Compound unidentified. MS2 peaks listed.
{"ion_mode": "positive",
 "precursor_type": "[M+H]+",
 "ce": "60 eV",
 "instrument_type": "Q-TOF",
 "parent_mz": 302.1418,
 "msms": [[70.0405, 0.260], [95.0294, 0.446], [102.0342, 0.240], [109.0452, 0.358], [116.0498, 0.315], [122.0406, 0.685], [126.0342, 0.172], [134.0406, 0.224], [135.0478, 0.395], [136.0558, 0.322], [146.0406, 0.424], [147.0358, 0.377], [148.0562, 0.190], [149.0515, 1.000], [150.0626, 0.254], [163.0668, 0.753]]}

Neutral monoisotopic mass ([M+H]+): 302.1418 - 1.0073 = 301.1345 Da
Mass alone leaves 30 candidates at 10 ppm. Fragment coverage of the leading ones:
C12H17F2N5O2 -1.7 ppm, 81%
C15H16FN5O +2.1 ppm, 96%
C10H19N7O2S +8.1 ppm, 81%
C12H20FN5OS -9.1 ppm, 85%
Result: C15H16FN5O explains the most MS/MS signal at +2.1 ppm, RDBE 10.
Annotated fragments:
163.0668 C9H8FN2+, loss of C6H9N3O
149.0515 C8H6FN2+, loss of C7H11N3O
146.0406 C9H5FN+, loss of C6H12N4O
122.0406 C7H5FN+, loss of C8H12N4O
95.0294 C6H4F+, loss of C9H13N5O
Annotated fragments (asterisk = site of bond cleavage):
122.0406 *c1cccc(F)c1C#N
95.0294 *c1cccc(F)c1*
The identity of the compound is CCn1cnnc1C1CN(c2cccc(F)c2C#N)CCO1, formula C15H16FN5O.
